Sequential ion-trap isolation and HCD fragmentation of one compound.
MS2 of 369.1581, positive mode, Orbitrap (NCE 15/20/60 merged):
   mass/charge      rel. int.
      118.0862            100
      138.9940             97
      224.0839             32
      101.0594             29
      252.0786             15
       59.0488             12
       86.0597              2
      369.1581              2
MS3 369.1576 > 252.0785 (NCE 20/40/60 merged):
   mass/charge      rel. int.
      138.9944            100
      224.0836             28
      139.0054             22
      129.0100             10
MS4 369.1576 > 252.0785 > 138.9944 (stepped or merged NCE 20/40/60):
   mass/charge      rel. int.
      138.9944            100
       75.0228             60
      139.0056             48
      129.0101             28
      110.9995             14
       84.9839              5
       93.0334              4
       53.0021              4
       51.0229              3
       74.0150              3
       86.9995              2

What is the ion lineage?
C18H26ClN2O4+ -(C5H11NO2)-> C13H15ClNO2+ -(C6H11NO)-> C7H4ClO+
{"adduct": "[M+H]+", "formula": "C18H25ClN2O4", "smiles": "COC(=O)CCCNC(=O)C(CC(C)C)NC(=O)c1ccc(Cl)cc1"}
